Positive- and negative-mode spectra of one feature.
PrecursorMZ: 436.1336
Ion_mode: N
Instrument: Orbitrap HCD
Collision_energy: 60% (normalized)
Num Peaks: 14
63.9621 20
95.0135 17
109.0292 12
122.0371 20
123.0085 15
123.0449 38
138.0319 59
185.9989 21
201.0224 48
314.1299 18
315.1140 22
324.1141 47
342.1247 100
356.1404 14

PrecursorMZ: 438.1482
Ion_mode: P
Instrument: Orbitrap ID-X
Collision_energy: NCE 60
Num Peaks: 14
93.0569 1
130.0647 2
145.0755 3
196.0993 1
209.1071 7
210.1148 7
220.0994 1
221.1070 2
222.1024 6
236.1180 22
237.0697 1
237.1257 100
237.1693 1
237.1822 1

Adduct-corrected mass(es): 437.1409 from 436.1336 as [M-H]-, 437.1409 from 438.1482 as [M+H]+.
From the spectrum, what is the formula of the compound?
C23H23N3O4S
Assigned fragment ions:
from the [M-H]- precursor, 201.0224 C8H9O4S-; 123.0449 C7H7O2-; 122.0371 C7H6O2-; 63.9621 O2S-
Connectivity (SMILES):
COc1ccc(S(=O)(=O)Nc2cc(-c3cn4ccc(C)cc4n3)ccc2C)cc1OC
Identify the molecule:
3,4-DIMETHOXY-N-(2-METHYL-5-{7-METHYLIMIDAZO[1,2-A]PYRIDIN-2-YL}PHENYL)BENZENE-1-SULFONAMIDE
